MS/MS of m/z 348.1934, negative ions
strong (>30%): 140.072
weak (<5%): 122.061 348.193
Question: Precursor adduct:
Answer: [M-H]-
Question: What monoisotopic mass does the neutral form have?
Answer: 349.2002
Question: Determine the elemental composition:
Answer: C18H27N3O4
Question: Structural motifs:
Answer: carboxylic acid, amide, urea, piperidine, pyrrolidine
Question: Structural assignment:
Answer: C1CC2C(C(=O)O)CC1N2C(=O)C1CCN(C(=O)N2CCCC2)CC1
Question: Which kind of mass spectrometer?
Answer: Bruker timsTOF Pro 2
Question: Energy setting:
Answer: 40 eV
Question: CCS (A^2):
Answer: 193.6
